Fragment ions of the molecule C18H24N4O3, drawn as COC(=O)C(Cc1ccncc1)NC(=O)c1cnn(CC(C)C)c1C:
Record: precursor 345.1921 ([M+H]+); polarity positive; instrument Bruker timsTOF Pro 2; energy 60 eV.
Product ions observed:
>30% at m/z 164.072,104.050.
5-30% at m/z 136.076,109.040,106.065.
<5% at m/z 121.052,120.045,83.060,79.041,78.034.
CCS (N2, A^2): 191.8
